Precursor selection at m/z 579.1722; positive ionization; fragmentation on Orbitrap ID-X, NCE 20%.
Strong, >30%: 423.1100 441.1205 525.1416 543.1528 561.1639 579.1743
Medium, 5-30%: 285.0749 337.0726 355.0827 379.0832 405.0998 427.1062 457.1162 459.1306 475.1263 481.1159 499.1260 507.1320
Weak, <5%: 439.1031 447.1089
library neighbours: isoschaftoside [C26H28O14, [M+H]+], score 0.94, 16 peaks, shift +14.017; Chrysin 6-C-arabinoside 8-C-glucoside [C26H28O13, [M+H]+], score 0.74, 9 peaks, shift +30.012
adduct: [M+H]+
formula: C27H30O14
neutral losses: H2O (water) to 561.1639, H4O2 (two waters) to 543.1528
np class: Shikimates and Phenylpropanoids / Flavonoids / Flavones
smiles: CC1OC(c2c(O)c(C3OC(CO)C(O)C(O)C3O)c3oc(-c4ccc(O)cc4)cc(=O)c3c2O)C(O)C(O)C1O
name: Isoviolanthin
